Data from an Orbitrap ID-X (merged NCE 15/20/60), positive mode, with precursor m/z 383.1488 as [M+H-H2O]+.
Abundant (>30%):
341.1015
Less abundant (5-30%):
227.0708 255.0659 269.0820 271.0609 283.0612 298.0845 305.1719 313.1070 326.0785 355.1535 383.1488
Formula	C22H24O7
Smiles	COC1=C(OC)C(=O)C23C(=C1)CC(C)C2(C)C(O)c1cc2c(c(OC)c13)OCO2
Name	Heteroclitin G
Main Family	Schisandraceae
